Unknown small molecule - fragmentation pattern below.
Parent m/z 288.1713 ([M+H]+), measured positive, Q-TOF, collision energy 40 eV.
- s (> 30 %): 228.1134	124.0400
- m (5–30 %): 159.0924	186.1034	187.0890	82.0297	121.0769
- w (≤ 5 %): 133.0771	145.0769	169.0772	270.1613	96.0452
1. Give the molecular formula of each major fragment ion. 228.1134 C13H14N3O+; 187.0890 C11H11N2O+; 186.1034 C11H12N3+; 159.0924 C10H11N2+; 133.0771 C8H9N2+; 124.0400 C6H6NO2+; 121.0769 C7H9N2+; 82.0297 C4H4NO+
2. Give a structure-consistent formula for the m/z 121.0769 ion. C7H9N2+
3. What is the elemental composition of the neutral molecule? C16H21N3O2
4. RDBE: 8
5. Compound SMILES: Cc1nc(C(=O)Nc2ccccc2N(C)C(C)C)c(C)o1
